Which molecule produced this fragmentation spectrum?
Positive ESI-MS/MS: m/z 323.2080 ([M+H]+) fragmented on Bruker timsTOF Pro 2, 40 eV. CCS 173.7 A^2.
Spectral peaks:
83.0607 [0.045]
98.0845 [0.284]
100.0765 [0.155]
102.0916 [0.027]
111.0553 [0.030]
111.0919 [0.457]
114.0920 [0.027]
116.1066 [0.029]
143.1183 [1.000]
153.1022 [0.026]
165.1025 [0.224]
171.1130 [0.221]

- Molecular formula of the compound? C16H26N4O3
- Rings/DBs: 6
- Structure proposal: c1cn(C)c(C2OCCC2CN2CCN(CCOC)C(=O)C2)n1
